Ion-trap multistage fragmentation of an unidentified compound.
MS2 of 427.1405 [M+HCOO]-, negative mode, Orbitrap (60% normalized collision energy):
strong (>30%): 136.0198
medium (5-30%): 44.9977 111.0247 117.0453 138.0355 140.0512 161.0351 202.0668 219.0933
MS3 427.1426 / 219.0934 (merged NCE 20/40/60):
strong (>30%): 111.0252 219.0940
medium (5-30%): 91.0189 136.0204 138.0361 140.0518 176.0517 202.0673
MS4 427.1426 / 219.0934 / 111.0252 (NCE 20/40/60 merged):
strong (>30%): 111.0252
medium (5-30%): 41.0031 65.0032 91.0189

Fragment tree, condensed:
C21H20FN4O5-, minus C9H8N2O4 gives C12H12FN2O-
1. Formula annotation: C20H19FN4O3
2. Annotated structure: O=C(NCC(=O)N1CCC(c2noc3cc(F)ccc23)CC1)c1cccnc1
